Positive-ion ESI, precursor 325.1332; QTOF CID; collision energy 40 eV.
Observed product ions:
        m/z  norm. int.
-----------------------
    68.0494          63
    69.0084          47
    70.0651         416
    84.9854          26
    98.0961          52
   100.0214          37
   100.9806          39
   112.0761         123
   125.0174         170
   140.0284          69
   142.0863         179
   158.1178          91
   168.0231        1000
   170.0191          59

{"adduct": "[M+H]+", "formula": "C14H20N4O3S", "smiles": "CCOC(=O)CCN(C(=O)Nc1nnc(C2CC2)s1)C1CC1"}
